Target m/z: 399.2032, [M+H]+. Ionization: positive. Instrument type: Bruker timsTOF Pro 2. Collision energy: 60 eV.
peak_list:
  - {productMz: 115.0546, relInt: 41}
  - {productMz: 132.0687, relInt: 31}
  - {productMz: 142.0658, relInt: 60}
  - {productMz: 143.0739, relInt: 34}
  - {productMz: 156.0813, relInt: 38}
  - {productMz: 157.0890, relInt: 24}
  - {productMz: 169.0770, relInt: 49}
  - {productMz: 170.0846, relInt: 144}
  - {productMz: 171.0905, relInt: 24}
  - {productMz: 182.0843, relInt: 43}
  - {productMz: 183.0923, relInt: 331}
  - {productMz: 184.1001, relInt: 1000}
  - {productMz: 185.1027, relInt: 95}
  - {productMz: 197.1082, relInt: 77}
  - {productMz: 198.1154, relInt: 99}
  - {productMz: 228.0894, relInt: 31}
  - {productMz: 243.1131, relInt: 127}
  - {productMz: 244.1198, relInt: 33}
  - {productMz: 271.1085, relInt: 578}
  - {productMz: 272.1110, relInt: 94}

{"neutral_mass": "398.1954", "precursor_ion": "C21H27N4O4+", "formula": "C21H26N4O4", "groups": "carboxylic acid; amide; benzene ring; pyrrolidine; pyrazole", "smiles": "CNC(=O)C1CCCN1C(=O)c1ccc(-n2nc(C)c(CCC(=O)O)c2C)cc1"}
